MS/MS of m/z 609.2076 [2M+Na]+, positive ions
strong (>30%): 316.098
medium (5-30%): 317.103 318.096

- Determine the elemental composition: C15H19NO3S
- Key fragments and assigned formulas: 316.098 C15H19NNaO3S+
- Instrument: Bruker timsTOF Pro 2
- CE: 40 eV
- Collision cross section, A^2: 246.9
